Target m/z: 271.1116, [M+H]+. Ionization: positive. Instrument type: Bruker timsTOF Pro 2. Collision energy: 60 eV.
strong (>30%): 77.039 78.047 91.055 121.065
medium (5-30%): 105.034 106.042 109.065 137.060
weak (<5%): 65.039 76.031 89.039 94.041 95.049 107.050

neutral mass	270.1038
precursor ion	C12H19N2O3S+
diagnostic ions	77.039 = phenyl
formula	C12H18N2O3S
rdbe	5
groups	methoxy, primary amine, sulfonamide, benzene ring, pyrrolidine
smiles	COc1ccc(S(=O)(=O)N2CCC(N)C2)c(C)c1
